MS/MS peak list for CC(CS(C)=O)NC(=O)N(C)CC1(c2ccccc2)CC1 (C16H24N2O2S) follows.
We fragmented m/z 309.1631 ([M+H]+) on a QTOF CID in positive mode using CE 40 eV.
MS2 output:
tall [> 30 %] | 91.055 [C7H7+],103.055 [C8H7+],115.087 [C5H11N2O+],131.086 [C10H11+]
medium [5–30 %] | 105.037 [C4H9OS+],116.062 [C9H8+],129.071 [C10H9+],188.108 [C12H14NO+]
Collision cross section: 166.4
